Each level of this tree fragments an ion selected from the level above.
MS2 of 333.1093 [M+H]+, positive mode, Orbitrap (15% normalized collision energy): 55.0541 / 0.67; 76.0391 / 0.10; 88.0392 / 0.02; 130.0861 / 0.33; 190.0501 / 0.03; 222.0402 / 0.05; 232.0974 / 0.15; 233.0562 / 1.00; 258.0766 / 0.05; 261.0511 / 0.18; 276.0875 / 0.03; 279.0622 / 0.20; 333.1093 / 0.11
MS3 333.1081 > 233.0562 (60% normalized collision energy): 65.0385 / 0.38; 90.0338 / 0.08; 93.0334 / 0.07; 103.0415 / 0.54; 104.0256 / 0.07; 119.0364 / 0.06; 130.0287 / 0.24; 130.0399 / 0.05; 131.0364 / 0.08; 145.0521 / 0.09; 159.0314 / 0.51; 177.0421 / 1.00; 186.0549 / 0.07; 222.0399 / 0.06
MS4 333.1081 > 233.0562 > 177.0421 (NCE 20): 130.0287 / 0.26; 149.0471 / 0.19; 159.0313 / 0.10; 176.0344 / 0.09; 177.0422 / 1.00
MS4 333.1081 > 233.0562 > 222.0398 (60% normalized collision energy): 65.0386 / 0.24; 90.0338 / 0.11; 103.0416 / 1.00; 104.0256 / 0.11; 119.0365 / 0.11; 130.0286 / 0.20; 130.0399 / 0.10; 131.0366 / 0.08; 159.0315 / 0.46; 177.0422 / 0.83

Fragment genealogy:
C16H17N2O6+ -(C5H8O2)-> C11H9N2O4+ -(C2H2NO)-> C9H7NO3+
Which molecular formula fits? C16H16N2O6
Top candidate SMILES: C(On1c(=O)c(C(=O)NCC(=O)O)c(O)c2ccccc21)C1CC1
Compound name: Desidustat
